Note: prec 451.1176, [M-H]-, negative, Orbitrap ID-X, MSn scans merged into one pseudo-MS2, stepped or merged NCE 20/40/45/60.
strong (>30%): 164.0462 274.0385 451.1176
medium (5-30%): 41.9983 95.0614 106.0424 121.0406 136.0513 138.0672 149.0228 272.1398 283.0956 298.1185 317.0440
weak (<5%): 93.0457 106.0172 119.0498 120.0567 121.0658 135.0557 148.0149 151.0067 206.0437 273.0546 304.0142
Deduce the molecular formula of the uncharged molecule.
C23H21ClN4O4
Precursor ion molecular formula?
C23H20ClN4O4-
Characteristic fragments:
41.9983 = cyanate
Functional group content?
amide, methoxy, benzene ring, pyrimidine, aryl chloride
Output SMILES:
COc1ccccc1CCNC(=O)c1cn(C)c2c(=O)n(-c3ccc(Cl)cc3)c(=O)[nH]c12
